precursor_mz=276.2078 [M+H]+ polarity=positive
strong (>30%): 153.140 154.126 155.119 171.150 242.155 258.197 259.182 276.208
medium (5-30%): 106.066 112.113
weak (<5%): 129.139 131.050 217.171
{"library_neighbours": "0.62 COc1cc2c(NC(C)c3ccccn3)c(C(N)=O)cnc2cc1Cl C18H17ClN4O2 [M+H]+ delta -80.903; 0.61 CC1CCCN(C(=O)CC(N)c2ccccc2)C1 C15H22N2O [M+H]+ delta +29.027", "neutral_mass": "275.1998", "formula": "C16H25N3O", "fragments": "259.182 C16H23N2O+, 242.155 C16H20NO+, 171.150 C9H19N2O+, 155.119 C8H15N2O+, 153.140 C9H17N2+", "smiles": "CC1CCCN(C(=O)CC(N)c2ccccc2)C1CN", "instrument": "Bruker timsTOF Pro 2", "collision_energy": "20 eV", "ccs": "166.3"}
